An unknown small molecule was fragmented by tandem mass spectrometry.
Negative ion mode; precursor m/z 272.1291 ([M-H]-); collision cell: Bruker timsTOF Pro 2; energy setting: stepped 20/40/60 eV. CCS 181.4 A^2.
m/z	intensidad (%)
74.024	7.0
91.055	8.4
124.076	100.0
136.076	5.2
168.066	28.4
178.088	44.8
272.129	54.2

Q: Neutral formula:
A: C16H19NO3
Q: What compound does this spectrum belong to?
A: 2-[1-(cyclopent-3-en-1-yl)-N-(2-phenylethyl)formamido]acetic acid
Q: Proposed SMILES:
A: O=C(O)CN(CCc1ccccc1)C(=O)C1CC=CC1
